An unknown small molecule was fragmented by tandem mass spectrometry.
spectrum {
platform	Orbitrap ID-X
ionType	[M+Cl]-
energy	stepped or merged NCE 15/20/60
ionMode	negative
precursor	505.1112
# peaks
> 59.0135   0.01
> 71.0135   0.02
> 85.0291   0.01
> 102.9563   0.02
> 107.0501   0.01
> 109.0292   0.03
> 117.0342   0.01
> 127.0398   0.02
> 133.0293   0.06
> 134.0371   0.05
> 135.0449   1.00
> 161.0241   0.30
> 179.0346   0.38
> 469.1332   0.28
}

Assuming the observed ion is [M+Cl]-, M is 505.1112 - 34.9694 = 470.1418 Da.
Even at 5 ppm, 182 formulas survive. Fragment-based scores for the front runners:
C15H19FN10O7 -0.9 ppm, 99%
C26H28ClO4P +0.9 ppm, 99%
C20H21F3N4O6 +1.0 ppm, 99%
C21H26O12 -1.3 ppm, 99%
Fragment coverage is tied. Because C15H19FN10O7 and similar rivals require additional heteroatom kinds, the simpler C21H26O12 is chosen (-1.3 ppm; RDBE 9).
Subformula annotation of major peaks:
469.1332 C21H25O12-, loss of hydrogen chloride (ClH)
179.0346 C9H7O4-, loss of C12H19ClO8; caffeate
161.0241 C9H5O3-, loss of C12H21ClO9
135.0449 C8H7O2-, loss of C13H19ClO10
133.0293 C8H5O2-, loss of C13H21ClO10
Correct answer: C1(O)C(O)C(CO)OC(OC2C=CC(O)C(OC(=O)C=Cc3ccc(O)c(O)c3)C2O)C1O with formula C21H26O12
